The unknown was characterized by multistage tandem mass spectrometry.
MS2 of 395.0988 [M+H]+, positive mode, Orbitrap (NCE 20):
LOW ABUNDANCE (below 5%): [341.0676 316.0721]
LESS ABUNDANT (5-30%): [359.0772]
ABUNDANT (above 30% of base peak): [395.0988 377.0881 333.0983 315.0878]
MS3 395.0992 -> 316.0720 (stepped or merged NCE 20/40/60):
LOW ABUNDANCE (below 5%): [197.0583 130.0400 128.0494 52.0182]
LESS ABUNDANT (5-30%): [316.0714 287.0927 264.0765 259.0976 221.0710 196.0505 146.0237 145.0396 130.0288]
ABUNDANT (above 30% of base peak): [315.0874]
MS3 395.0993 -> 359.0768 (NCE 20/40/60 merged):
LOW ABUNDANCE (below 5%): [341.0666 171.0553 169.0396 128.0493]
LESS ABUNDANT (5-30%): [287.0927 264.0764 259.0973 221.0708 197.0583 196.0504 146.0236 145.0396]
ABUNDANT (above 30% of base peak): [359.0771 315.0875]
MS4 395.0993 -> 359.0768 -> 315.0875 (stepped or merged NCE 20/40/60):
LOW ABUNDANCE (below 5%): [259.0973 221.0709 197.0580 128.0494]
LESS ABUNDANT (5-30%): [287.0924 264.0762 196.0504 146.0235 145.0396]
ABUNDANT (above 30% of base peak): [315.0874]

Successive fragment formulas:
C19H15N4O6+ -(CH5NO3)-> C18H10N3O3+
C19H15N4O6+ -(H4O2)-> C19H11N4O4+ -(CO2)-> C18H11N4O2+
FORMULA	C19H14N4O6
SMILES	O=C(O)c1cc(Nc2ccccc2C(=O)O)nc(Nc2ccccc2C(=O)O)n1
